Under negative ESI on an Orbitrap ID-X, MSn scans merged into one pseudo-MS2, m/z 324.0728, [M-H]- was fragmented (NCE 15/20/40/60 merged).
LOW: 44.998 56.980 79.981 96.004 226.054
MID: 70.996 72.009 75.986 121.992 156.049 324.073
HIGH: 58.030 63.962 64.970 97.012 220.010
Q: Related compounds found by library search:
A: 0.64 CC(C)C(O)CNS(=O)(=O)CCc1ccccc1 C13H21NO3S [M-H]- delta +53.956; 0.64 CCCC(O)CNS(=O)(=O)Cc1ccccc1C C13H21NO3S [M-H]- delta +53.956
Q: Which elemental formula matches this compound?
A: C15H19NO3S2
Q: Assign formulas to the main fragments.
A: 220.010 C7H10NO3S2-, 97.012 C5H5S-, 64.970 HO2S-, 63.962 O2S-, 58.030 C2H4NO-
Q: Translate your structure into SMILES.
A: Cc1ccsc1C(O)CNS(=O)(=O)CCc1ccccc1
